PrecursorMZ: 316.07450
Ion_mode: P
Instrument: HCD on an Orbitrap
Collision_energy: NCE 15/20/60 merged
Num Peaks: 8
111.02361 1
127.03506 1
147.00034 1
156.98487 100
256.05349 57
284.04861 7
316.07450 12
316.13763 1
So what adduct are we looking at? [M+H]+
Formula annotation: C14H15ClFNO4
Assigned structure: COC(=O)C1CC(OC)CN1C(=O)c1ccc(F)cc1Cl
